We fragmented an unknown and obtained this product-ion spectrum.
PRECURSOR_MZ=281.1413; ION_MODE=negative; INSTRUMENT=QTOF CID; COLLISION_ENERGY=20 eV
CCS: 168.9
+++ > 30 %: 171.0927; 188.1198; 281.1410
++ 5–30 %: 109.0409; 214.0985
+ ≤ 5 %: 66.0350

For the [M-H]- case the neutral comes to 281.1413 + 1.0073 = 282.1486 Da.
We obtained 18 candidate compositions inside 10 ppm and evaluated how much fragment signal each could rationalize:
C8H20ClFN8 +0.8 ppm, 100%
C16H18N4O +1.8 ppm, 100%
C13H19FN4O2 -2.2 ppm, 88%
Equal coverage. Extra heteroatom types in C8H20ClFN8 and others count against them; C16H18N4O stands (+1.8 ppm, RDBE 10).
Key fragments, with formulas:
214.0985 C12H12N3O-, loss of C4H5N
188.1198 C11H14N3-, loss of C5H3NO
171.0927 C11H11N2-, loss of C5H6N2O
109.0409 C5H5N2O-, loss of C11H12N2
Identification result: N-[1-(1H-1,3-benzodiazol-2-yl)-2-methylpropyl]-1H-pyrrole-2-carboxamide (C16H18N4O) with SMILES CC(C)C(NC(=O)c1ccc[nH]1)c1nc2ccccc2[nH]1.
